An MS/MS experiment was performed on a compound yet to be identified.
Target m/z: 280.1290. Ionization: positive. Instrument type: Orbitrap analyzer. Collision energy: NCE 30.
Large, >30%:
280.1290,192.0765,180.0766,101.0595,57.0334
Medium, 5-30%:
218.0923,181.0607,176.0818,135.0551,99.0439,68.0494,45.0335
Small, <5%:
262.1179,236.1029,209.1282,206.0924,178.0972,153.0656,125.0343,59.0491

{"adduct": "[M+H]+", "formula": "C13H17N3O4", "smiles": "O=C(NCC1COCCO1)c1cc(=O)[nH]c(C2CC2)n1"}
